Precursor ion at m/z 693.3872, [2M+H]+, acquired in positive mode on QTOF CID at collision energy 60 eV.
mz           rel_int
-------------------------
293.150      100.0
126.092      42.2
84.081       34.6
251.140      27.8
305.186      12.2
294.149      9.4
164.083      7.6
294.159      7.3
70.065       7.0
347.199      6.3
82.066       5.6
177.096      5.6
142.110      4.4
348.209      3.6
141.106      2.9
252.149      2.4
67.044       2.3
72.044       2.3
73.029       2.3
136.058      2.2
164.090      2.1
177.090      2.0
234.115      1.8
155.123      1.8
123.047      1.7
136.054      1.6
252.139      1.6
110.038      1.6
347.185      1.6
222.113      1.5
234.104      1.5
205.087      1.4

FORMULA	C19H26N2O4
PRECURSOR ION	C38H53N4O8+
SMILES	CC(=O)N1CCC(NC(=O)COc2ccc(OCC3CC3)cc2)CC1
